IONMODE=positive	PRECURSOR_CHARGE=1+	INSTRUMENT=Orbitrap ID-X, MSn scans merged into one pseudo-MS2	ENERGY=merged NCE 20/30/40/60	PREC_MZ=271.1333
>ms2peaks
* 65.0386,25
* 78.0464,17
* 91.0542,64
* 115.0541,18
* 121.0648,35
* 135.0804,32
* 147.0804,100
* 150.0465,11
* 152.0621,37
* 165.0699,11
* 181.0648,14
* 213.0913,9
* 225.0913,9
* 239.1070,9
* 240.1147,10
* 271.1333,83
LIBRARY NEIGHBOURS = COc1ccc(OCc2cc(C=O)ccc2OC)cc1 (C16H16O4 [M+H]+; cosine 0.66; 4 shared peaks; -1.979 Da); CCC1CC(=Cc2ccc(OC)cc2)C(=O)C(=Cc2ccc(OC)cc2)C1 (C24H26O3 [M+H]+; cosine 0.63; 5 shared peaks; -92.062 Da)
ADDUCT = [M+H]+
FORMULA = C17H18O3
DIAGNOSTIC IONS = 91.0542 = benzyl/tropylium
RDBE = 9
NP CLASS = Shikimates and Phenylpropanoids / Stilbenoids / Monomeric stilbenes
SMILES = COc1ccc(C=Cc2cc(OC)cc(OC)c2)cc1
REPORTED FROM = Virola elongata, Streptomyces avermitilis
